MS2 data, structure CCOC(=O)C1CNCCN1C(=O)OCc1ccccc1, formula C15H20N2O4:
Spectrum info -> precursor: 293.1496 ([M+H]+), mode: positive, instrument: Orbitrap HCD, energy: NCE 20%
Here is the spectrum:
91.0541  1.00
157.0972  0.06
175.1231  0.22
219.1131  0.04
249.1599  0.23
293.1501  0.05
